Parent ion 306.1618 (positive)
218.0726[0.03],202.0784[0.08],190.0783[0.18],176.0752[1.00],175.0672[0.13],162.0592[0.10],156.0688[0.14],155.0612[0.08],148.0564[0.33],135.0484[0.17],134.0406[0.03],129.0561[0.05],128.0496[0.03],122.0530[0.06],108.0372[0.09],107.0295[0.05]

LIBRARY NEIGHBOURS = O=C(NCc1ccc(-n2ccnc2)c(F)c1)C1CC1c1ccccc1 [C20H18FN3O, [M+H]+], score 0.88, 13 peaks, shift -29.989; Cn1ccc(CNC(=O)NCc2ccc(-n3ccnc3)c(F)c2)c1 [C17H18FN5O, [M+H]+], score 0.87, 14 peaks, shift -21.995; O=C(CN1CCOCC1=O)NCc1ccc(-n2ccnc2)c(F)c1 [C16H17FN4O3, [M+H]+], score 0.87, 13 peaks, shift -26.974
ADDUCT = [M+H]+
CANDIDATE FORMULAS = C17H24NO2P (+0.2 ppm), C16H20FN3O2 (+1.9 ppm), C10H22F3N3O4 (-5.6 ppm), C9H17F2N9O (+6.9 ppm), C11H23N5O3S (+7.7 ppm); 20 CHNOPSFCl formulas within 10 ppm
FORMULA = C16H20FN3O2
SMILES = CCOC(CC)C(=O)NCc1ccc(-n2ccnc2)c(F)c1
NAME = 2-ethoxy-N-{[3-fluoro-4-(1H-imidazol-1-yl)phenyl]methyl}butanamide
INSTRUMENT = Bruker timsTOF Pro 2
COLLISION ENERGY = 60 eV
CCS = 182.6
